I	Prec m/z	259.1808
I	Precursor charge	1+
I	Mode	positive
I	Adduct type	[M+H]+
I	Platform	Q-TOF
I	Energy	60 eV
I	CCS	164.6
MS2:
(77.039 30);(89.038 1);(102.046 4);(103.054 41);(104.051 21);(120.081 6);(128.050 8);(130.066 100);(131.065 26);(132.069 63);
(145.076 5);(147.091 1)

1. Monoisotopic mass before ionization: 258.1732
2. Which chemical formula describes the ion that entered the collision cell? C16H23N2O+
3. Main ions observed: 145.076 C9H9N2+; 132.069 C8H8N2+; 130.066 C9H8N+; 128.050 C9H6N+; 77.039 C6H5+
4. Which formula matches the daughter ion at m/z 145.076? C9H9N2+
5. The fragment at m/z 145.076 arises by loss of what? C7H14O
6. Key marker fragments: 77.039 = phenyl
7. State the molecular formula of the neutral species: C16H22N2O
8. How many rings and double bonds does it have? 7
9. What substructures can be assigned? amide, benzene ring, indole
10. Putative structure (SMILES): CCC(CC)CC(=O)Nc1c(C)[nH]c2ccccc12
11. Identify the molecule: 3-ethyl-N-(2-methyl-1H-indol-3-yl)pentanamide
